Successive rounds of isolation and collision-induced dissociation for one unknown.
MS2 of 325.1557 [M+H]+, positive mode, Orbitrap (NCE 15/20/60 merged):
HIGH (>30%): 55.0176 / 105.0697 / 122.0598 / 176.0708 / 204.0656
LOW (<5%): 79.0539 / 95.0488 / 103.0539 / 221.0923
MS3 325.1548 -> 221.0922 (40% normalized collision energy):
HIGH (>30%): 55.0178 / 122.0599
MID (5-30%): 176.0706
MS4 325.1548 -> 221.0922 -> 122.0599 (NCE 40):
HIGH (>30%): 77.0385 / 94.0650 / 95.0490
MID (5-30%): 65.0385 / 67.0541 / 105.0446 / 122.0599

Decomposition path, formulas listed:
C19H21N2O3+ -(C8H8)-> C11H13N2O3+ -(C4H5NO2)-> C7H8NO+
Neutral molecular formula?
C19H20N2O3
Inferred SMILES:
CC(NC(=O)CN1C(=O)CCOc2ccccc21)c1ccccc1
